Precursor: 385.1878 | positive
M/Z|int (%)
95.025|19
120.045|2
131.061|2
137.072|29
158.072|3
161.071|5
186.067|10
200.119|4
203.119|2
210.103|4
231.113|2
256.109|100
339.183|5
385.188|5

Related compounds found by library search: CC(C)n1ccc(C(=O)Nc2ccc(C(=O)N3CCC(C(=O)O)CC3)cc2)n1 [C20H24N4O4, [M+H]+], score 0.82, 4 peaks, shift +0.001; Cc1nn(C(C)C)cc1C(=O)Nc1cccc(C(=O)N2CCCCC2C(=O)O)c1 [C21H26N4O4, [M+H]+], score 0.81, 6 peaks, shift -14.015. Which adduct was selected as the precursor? [M+H]+. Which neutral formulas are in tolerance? C19H32Cl2F2O (+1.8 ppm), C20H24N4O4 (+2.0 ppm), C10H25FN10O3S (-2.8 ppm), C19H29ClN2O4 (-2.8 ppm); 85 CHNOPSFCl formulas within 10 ppm. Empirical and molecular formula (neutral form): C20H24N4O4. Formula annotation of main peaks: 256.109 C14H14N3O2+, 186.067 C10H8N3O+, 161.071 C9H9N2O+, 137.072 C7H9N2O+, 95.025 C4H3N2O+. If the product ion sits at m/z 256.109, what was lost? C6H11NO2. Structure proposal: CC(C)n1ccc(C(=O)Nc2cccc(C(=O)N3CCCCC3C(=O)O)c2)n1. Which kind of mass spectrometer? Bruker timsTOF Pro 2. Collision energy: stepped 20/40/60 eV. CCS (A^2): 201.3.
